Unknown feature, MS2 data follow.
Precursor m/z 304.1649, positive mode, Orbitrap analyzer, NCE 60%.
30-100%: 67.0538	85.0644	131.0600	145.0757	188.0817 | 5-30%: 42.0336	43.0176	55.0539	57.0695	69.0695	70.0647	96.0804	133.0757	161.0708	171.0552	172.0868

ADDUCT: [M+H]+
NEUTRAL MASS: 303.1583
PRECURSOR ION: C16H22N3O3+
FRAGMENTS: 188.0817 C10H10N3O+, 145.0757 C9H9N2+, 131.0600 C8H7N2+, 85.0644 C5H9O+, 67.0538 C5H7+
DIAGNOSTIC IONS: 57.0695 = butyl cation
FORMULA: C16H21N3O3
RDBE: 8
GROUPS: amide, methoxy, benzene ring, imidazole
SMILES: COCc1nc2ccccc2n1CC(=O)NCC1CCCO1
